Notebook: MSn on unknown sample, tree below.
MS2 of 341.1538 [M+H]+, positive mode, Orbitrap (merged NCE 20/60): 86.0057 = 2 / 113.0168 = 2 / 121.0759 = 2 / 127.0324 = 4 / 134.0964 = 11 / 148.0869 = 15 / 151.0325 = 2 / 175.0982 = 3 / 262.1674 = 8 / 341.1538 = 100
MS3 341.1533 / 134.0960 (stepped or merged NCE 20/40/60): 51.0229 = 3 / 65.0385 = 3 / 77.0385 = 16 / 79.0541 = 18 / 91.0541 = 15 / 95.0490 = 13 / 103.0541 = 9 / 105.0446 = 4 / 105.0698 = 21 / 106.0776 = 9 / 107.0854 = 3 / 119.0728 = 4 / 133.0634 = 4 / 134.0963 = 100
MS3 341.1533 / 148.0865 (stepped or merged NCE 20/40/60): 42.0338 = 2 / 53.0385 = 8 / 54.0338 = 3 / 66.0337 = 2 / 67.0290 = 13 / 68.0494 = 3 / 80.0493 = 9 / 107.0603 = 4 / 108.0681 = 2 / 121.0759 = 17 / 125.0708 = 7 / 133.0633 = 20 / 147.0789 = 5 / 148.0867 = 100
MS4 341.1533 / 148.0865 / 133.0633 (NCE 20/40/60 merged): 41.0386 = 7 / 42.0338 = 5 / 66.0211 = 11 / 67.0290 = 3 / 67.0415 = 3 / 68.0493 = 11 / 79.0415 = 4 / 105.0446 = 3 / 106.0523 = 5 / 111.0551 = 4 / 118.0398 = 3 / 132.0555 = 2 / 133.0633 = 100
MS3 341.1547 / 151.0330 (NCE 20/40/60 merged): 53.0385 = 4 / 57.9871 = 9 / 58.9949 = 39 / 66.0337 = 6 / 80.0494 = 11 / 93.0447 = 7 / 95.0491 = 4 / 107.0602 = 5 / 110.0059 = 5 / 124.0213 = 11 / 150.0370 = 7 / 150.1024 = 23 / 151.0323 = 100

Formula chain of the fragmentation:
C17H21N6S+, minus C9H11N3S gives C8H10N3+, minus CH3 gives C7H7N3+
C17H21N6S+, minus C10H14N4 gives C7H7N2S+
What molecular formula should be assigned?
C17H20N6S
Predicted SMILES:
Cc1cc(N2CC3CN(c4nccs4)CC3C2)n2nc(C)cc2n1
